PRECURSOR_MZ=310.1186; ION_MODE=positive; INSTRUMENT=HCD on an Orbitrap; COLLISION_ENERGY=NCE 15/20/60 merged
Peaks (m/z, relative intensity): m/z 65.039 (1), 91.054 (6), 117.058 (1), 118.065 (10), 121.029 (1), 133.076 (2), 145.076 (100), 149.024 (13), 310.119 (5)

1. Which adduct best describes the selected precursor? [M+H]+
2. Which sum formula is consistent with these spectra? C17H15N3O3
3. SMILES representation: Cn1nc(CNC(=O)c2ccc3c(c2)OCO3)c2ccccc21
